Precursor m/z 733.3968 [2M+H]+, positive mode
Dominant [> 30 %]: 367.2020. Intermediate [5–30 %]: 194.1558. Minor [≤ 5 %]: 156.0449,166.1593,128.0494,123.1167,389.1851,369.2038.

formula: C22H26N2O3
fragments: 367.2020 C22H27N2O3+; 194.1558 C12H20NO+; 166.1593 C11H20N+; 156.0449 C10H6NO+
rdbe: 11
smiles: CC1(C)CC2CC(C)(CN2C(=O)COC(=O)c2ccc3ccccc3n2)C1
instrument: Bruker timsTOF Pro 2
collision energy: 20/40/60 eV combined
ccs: 270.4
